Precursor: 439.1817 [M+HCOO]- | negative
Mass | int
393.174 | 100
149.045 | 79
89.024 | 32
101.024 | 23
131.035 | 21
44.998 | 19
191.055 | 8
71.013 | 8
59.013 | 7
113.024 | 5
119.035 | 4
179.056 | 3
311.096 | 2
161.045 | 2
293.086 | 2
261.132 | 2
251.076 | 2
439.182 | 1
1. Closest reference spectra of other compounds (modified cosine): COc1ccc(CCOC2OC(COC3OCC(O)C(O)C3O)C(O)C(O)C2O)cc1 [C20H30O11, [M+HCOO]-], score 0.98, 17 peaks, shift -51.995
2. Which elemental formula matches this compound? C17H30O10
3. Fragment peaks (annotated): 393.174 C17H29O10-; 149.045 C5H9O5-; 89.024 C3H5O3-
4. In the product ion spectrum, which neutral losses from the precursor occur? CH2O2 (formic acid from the adduct) to 393.174
5. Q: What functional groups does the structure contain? alcohol, glycoside
6. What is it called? (Z)-3-Hexenylvicianoside
7. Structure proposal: CCC=CCCOC1OC(COC2OCC(O)C(O)C2O)C(O)C(O)C1O
8. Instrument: Orbitrap ID-X
9. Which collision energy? 20% (normalized)
